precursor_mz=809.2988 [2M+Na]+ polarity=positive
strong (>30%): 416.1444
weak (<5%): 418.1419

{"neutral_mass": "393.1545", "formula": "C19H27N3O2S2", "instrument": "Bruker timsTOF Pro 2", "collision_energy": "40 eV", "ccs": "271.6"}
